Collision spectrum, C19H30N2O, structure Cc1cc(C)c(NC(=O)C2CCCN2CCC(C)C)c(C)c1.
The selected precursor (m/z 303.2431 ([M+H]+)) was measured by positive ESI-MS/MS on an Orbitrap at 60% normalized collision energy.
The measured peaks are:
30-100%: 84.080 140.143. 5-30%: 70.065. 0-5%: 41.038 43.054 71.085.
